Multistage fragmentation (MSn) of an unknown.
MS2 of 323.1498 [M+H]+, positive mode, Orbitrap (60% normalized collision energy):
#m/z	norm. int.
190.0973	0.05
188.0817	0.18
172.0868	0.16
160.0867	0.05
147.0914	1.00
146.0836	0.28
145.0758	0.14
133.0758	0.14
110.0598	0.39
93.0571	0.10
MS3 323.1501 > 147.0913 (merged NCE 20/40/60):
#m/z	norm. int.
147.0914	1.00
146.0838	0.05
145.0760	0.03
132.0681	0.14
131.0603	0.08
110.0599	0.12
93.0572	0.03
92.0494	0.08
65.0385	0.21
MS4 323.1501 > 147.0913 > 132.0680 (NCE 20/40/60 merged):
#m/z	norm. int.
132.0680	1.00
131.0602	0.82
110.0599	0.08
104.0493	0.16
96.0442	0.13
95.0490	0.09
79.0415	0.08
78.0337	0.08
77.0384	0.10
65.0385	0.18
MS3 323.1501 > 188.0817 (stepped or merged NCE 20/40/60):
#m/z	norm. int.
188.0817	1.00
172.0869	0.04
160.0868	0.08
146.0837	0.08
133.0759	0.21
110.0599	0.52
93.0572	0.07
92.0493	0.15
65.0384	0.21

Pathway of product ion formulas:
C18H19N4O2+ -(C9H8N2O2)-> C9H11N2+ -(CH3)-> C8H8N2+
C18H19N4O2+ -(C8H9NO)-> C10H10N3O+
{"formula": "C18H18N4O2", "smiles": "COc1ccccc1C=NNC(=O)c1c(C)nc2ccc(C)cn12"}
